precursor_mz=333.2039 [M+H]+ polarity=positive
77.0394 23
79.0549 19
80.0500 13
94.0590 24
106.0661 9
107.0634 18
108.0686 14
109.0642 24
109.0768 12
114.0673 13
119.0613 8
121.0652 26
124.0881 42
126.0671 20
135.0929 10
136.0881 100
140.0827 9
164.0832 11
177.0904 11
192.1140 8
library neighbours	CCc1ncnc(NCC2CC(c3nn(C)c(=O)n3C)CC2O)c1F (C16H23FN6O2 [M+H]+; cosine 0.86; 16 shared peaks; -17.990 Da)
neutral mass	332.1961
candidate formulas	C16H24N6O2 (+1.7 ppm), C15H29ClN4O2 (-3.9 ppm), C20H28O4 (-6.4 ppm), C16H26F6 (+8.3 ppm), C16H29FN2O2S (+9.8 ppm); 28 CHNOPSFCl formulas within 10 ppm
formula	C16H24N6O2
smiles	CCc1cc(NCC2CC(c3nn(C)c(=O)n3C)CC2O)ncn1
instrument	Bruker timsTOF Pro 2
collision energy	60 eV
ccs	192.4
